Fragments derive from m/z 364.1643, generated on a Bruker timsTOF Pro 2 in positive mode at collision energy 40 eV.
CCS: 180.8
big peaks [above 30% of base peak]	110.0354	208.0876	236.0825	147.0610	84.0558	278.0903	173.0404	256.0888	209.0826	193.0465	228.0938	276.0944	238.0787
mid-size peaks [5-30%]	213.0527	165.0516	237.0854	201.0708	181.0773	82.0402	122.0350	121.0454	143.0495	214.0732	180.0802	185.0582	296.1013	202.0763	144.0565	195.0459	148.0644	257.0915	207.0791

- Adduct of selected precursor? [M+H]+
- Composition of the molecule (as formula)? C19H20F3N3O
- Label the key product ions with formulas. 236.0825 C14H10N3O+, 147.0610 C10H8F+, 110.0354 C4H4N3O+
- Structure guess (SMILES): O=C(Nc1ccnn1C1CCCC1)C1CC1c1ccccc1C(F)(F)F
